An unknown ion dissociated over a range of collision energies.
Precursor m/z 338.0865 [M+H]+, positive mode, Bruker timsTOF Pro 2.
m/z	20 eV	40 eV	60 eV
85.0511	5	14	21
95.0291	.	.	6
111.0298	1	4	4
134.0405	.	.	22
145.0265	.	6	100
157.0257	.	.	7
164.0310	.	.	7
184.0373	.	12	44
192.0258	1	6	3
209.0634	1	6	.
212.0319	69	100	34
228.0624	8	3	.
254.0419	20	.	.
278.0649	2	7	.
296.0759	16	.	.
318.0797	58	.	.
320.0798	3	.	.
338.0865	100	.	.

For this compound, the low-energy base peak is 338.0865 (C14H11F3N5O2+) and the high-energy base peak is 145.0265 (C7H4F3+).
Dominant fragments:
318.0797 C14H10F2N5O2+; 296.0759 C12H9F3N5O+; 254.0419 C12H7F3NO2+; 212.0319 C10H5F3NO+; 184.0373 C9H5F3N+; 145.0265 C7H4F3+; 85.0511 C2H5N4+
Identify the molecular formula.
C14H10F3N5O2
Canonical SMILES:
Cc1onc(-c2ccc(C(F)(F)F)cc2)c1C(=O)Nc1nnc[nH]1
